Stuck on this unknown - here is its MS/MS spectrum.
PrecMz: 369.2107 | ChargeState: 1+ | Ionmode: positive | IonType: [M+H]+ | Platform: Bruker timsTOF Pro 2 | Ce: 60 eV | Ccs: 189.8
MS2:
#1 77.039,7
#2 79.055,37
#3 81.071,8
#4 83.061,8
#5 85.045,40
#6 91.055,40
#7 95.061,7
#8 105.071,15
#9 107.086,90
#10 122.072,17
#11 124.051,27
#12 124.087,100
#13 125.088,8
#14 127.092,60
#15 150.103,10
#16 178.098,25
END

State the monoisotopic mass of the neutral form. 368.2024
Precursor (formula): C18H27F2N4O2+
What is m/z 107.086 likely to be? C8H11+
Molecular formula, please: C18H26F2N4O2
Degrees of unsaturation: 7
Compound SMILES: CC1CC(NC(=O)C2CC(F)(F)CCC2(C)C)C(=O)N1c1cnn(C)c1
